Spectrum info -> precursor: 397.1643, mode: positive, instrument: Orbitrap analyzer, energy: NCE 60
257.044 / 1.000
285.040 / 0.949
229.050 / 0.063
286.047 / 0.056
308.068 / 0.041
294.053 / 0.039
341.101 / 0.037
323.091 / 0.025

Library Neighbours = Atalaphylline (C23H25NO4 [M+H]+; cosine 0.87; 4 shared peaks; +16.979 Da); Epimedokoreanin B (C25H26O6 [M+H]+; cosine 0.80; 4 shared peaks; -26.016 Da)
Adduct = [M+H-H2O]+
Candidate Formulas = C23H26O7 (-0.6 ppm), C17H27N4O6P (+1.9 ppm), C16H24ClFN8O2 (-4.6 ppm); 72 CHNOPSFCl formulas within 5 ppm
Formula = C23H26O7
Precursor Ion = C23H25O6+
Fragments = 341.101 C19H17O6+, 308.068 C18H12O5+, 294.053 C17H10O5+, 286.047 C15H10O6+, 285.040 C15H9O6+, 257.044 C14H9O5+, 229.050 C13H9O4+
Neutral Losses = C4H8 (butene) to 341.101
Class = Organoheterocyclic compounds > Benzopyrans
Np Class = Shikimates and Phenylpropanoids > Xanthones
Groups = phenol, alcohol, benzene ring, prenyl
Smiles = CC(C)=CCc1c(O)cc2oc3cc(O)c(O)c(CCC(C)(C)O)c3c(=O)c2c1O
Name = Garcinone C
Main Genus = Garcinia
